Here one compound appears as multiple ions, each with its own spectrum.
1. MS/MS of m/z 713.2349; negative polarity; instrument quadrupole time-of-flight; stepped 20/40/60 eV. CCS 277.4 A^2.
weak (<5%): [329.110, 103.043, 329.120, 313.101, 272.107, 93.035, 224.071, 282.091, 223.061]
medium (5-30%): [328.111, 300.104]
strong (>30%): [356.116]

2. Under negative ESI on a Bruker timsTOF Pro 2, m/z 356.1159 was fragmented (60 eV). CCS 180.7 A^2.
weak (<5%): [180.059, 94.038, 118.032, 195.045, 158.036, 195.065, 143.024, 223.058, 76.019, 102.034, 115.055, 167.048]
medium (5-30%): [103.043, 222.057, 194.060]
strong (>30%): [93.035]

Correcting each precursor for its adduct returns 357.1211 from 713.2349 as [2M-H]-; 357.1232 from 356.1159 as [M-H]-.
Formula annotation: C20H15N5O2. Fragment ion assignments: from the [M-H]- precursor, 194.060 C13H8NO-; 118.032 C7H4NO-; 103.043 C7H5N-; 93.035 C6H5O-. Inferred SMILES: O=C(Nc1cccc(-c2nnn[nH]2)c1)c1cccc(Oc2ccccc2)c1.
